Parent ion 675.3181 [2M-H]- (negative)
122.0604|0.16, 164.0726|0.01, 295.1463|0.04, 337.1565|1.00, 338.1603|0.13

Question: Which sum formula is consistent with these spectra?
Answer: C20H22N2O3
Question: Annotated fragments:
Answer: 337.1565 C20H21N2O3-, 295.1463 C18H19N2O2-, 122.0604 C7H8NO-
Question: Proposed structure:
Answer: CC(=O)N1CC(CCC(=O)Nc2cc(C)ccc2O)c2ccccc21
Question: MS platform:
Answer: Bruker timsTOF Pro 2
Question: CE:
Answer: 40 eV
Question: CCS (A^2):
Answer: 251.0
